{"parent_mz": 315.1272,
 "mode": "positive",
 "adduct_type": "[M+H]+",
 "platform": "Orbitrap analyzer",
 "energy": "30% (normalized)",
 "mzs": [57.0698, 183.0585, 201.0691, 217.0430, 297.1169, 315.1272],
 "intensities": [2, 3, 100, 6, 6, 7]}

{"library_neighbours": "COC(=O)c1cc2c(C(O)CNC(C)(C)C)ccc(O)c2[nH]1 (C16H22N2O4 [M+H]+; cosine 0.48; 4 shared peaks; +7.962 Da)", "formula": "C16H18N4OS", "fragments": "297.1169 C16H17N4S+", "smiles": "CC(C)CNc1nc(C(=O)Nc2cccc3[nH]ccc23)cs1"}
